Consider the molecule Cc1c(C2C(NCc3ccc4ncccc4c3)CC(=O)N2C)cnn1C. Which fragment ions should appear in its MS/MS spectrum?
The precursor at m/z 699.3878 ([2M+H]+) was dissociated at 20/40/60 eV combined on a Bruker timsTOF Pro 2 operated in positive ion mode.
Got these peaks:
    350.197;100
    142.071;10
    209.136;9
    177.114;6
    142.066;6
    107.062;5
    165.103;4
